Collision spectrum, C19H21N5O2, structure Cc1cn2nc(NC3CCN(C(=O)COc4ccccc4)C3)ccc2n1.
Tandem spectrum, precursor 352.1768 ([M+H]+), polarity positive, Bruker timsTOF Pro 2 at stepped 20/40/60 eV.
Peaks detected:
352.178 (100)
148.075 (23)
187.098 (19)
149.082 (18)
216.124 (15)
175.098 (12)
121.064 (11)
134.071 (10)
133.064 (8)
173.082 (7)
199.098 (3)
200.105 (3)
201.113 (3)
107.055 (2)
68.050 (2)
CCS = 183.2
